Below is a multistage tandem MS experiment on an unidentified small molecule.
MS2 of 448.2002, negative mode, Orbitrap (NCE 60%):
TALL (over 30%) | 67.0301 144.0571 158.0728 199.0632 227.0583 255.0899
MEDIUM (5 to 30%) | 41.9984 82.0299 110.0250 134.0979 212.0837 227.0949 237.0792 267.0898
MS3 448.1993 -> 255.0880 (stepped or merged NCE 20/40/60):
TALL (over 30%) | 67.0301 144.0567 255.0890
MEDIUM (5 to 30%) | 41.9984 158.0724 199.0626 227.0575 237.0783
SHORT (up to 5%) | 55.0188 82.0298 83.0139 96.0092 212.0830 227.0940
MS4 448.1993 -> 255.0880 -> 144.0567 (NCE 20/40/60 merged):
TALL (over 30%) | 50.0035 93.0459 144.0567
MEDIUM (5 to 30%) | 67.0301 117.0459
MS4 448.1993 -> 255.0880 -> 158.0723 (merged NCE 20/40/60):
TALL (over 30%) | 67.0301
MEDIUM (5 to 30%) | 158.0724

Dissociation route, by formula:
C24H26N5O4- -(C11H15NO2)-> C13H11N4O2- -(C5H5NO2)-> C8H6N3-
C24H26N5O4- -(C11H15NO2)-> C13H11N4O2- -(C4H3NO2)-> C9H8N3-
Which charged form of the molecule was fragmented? [M+HCOO]-. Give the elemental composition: C23H25N5O2. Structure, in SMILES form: C(=O)(NCc1ccnc(-n2ccnc2)c1)C1CC(=O)N(c2c(C)cc(C)cc2C)C1.
